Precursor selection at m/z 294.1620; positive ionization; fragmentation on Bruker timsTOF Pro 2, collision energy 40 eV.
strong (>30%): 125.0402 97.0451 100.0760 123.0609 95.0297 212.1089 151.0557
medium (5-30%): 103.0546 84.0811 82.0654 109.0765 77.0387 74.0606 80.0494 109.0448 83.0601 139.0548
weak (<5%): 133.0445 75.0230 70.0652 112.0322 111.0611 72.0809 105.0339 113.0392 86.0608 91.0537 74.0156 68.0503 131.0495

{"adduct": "[M+H]+", "formula": "C15H20FN3O2", "smiles": "Cc1cnn(CCNCC(O)COc2ccc(F)cc2)c1"}
